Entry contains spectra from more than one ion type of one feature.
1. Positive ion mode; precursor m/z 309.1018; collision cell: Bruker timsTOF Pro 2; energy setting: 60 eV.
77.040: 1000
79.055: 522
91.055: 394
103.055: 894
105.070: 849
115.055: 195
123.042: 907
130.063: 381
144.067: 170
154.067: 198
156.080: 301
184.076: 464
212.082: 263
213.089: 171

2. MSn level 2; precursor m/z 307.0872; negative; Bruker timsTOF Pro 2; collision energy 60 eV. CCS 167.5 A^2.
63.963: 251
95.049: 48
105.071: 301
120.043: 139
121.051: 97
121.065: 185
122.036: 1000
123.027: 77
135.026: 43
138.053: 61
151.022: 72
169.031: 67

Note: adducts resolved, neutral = 308.0945 from 309.1018 as [M+H]+, 308.0945 from 307.0872 as [M-H]-.
- Which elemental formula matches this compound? C13H16N4O3S
- Fragment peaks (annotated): from the [M+H]+ precursor, 105.070 C8H9+; 103.055 C8H7+; 91.055 C7H7+; 77.040 C6H5+
- Identify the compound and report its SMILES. Cc1ccc(C)c(S(=O)(=O)Nc2n[nH]c(C)c2C(N)=O)c1
